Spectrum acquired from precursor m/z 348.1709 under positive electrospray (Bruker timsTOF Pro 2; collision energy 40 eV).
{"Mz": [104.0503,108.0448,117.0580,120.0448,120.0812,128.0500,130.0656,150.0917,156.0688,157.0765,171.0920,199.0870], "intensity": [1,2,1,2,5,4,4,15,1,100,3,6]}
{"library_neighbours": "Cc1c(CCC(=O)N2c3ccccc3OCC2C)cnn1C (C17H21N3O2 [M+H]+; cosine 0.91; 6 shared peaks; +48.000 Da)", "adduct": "[M+H]+", "candidate_formulas": "C21H21N3O2 (+0.7 ppm), C18H22FN3O3 (-2.6 ppm), C11H22FN9OS (-4.6 ppm), C14H18FN9O (+5.2 ppm), C10H27ClFN7OS (-9.8 ppm); 52 CHNOPSFCl formulas within 10 ppm", "formula": "C21H21N3O2", "fragments": "199.0870 C12H11N2O+, 157.0765 C10H9N2+, 150.0917 C9H12NO+", "smiles": "CC1COc2ccccc2N1C(=O)CCc1cnn(-c2ccccc2)c1"}
